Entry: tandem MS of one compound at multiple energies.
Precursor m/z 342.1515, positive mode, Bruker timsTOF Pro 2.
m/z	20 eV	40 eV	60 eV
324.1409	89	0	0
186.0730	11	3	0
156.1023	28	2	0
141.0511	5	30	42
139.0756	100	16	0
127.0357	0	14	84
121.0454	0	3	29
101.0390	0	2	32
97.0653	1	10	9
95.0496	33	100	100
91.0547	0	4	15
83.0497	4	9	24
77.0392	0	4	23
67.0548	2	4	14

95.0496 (C6H7O+) becomes the base peak at high energy, while 139.0756 (C8H11O2+) holds that role at low energy.
ADDUCT: [M+H]+
FRAGMENTS: 324.1409 C17H20F2NO3+, 186.0730 C9H10F2NO+, 156.1023 C8H14NO2+, 141.0511 C8H7F2+, 139.0756 C8H11O2+, 127.0357 C7H5F2+, 101.0390 C8H5+, 95.0496 C6H7O+
FORMULA: C17H21F2NO4
SMILES: O=C(CCc1ccc(F)cc1F)NCC(C(=O)O)C1CCOCC1
